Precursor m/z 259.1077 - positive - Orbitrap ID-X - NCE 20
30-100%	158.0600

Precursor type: [M+H]+. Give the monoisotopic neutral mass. 258.1004. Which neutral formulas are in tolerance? C14H14N2O3 (-0.1 ppm), C11H18ClF3O (+2.3 ppm), C7H20ClN4O2P (-3.2 ppm), C8H20Cl2N4O (-3.8 ppm), C8H15N6O2P (+3.9 ppm); 13 CHNOPSFCl formulas within 5 ppm. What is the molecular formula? C14H14N2O3. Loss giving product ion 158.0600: C4H7NO2. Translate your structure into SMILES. Cn1cc(C(=O)NC2(C(=O)O)CC2)c2ccccc21.
